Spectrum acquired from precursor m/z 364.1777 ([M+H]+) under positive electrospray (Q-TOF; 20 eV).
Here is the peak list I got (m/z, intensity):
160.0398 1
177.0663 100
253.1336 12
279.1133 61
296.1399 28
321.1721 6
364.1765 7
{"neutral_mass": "363.1695", "formula": "C20H21N5O2", "precursor_ion": "C20H22N5O2+", "smiles": "NC(=O)NCc1ccc(C(=O)NCc2ccc(Cn3cccn3)cc2)cc1"}
